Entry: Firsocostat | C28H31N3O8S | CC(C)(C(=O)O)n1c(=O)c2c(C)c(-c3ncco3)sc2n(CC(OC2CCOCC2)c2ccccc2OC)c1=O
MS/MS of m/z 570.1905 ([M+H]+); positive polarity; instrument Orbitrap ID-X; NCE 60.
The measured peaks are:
**over 30%** 339.080 / 307.054 / 121.065 [C8H9O+] / 84.044
**5 to 30%** 324.057 / 93.070 [C7H9+] / 91.054 [C7H7+] / 56.049
